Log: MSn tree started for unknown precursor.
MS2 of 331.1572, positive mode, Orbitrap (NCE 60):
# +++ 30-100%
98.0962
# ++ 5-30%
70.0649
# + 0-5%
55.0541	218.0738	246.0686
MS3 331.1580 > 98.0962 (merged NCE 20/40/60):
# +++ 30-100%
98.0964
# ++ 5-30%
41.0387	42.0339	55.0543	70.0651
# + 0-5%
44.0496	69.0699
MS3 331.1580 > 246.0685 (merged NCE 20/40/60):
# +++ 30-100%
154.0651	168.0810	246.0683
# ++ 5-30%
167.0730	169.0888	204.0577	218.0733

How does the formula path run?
C19H24ClN2O+ -(C13H12ClNO)-> C6H12N+
C19H24ClN2O+ -(C5H11N)-> C14H13ClNO+
Adduct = [M+H]+
Formula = C19H23ClN2O
Class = Substituted pyrroles
Smiles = C1CCCN(CC(=O)c2cc(C)n(-c3ccc(Cl)cc3)c2C)C1
